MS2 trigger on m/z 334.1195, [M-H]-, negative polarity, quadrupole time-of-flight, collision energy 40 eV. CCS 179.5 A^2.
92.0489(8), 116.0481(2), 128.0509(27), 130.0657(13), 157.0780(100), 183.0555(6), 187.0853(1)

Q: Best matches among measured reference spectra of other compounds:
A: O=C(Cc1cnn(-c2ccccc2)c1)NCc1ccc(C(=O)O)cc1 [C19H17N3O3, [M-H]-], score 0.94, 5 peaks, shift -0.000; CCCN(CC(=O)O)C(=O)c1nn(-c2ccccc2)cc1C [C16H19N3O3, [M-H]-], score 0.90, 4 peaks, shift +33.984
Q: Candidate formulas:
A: C19H17N3O3 (-0.6 ppm), C11H21N5O5S (+1.3 ppm), C17H14FN7 (-8.0 ppm), C9H20F3N5O3S (+8.6 ppm); 59 CHNOPSFCl formulas within 10 ppm
Q: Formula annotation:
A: C19H17N3O3
Q: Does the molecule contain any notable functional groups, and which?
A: carboxylic acid; amide; benzene ring; pyrazole
Q: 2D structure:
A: O=C(Cc1cnn(-c2ccccc2)c1)NCc1cccc(C(=O)O)c1
